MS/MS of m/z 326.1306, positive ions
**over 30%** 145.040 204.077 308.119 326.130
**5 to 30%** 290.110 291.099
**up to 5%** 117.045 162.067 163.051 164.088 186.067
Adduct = [M+H]+
Formula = C18H16FN3O2
Precursor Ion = C18H17FN3O2+
Rdbe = 12
Groups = amide; alcohol; benzene ring; pyrrolidine; imidazole; aryl fluoride
Smiles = O=C(c1cccc2[nH]cnc12)N1CC(O)CC1c1cccc(F)c1
Instrument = Bruker timsTOF Pro 2
Collision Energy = 20 eV
Ccs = 174.1
